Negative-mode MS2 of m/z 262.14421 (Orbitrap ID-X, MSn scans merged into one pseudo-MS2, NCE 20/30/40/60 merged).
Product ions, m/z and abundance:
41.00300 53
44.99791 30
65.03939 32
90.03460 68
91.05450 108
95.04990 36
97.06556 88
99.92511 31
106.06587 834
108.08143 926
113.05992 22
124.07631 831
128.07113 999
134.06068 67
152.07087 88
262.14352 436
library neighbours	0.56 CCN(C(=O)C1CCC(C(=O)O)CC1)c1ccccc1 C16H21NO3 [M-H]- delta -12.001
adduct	[M-H]-
formula	C15H21NO3
rdbe	6
smiles	O=C(O)C1(NC(CO)Cc2ccccc2)CCCC1
